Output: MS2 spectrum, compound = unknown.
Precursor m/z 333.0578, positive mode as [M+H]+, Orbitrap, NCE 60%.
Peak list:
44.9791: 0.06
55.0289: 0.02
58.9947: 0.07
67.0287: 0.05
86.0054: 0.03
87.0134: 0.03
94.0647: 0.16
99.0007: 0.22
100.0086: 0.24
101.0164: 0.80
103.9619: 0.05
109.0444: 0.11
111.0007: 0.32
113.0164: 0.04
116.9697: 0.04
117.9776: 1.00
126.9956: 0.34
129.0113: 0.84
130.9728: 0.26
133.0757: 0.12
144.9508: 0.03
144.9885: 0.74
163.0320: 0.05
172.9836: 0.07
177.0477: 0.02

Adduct [M+H]+ -> M = 333.0578 - 1.0073 = 332.0505 Da
Taking C13H12N6OS2 from the 51 candidates at 5 ppm (-2.6 ppm error, RDBE 11).
Top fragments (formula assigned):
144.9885 C4H5N2S2+, loss of C9H8N4O
129.0113 C4H5N2OS+, loss of C9H8N4S
126.9956 C4H3N2OS+, loss of C9H10N4S
111.0007 C4H3N2S+, loss of C9H10N4OS
101.0164 C3H5N2S+, loss of C10H8N4OS
Explained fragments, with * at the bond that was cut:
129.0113 *C(=O)Nc1nccs1
126.9956 *C(=O)Nc1nccs1
101.0164 *Nc1nccs1
Formula C13H12N6OS2 - structure Cc1ccc(-n2nnnc2SCC(=O)Nc2nccs2)cc1.
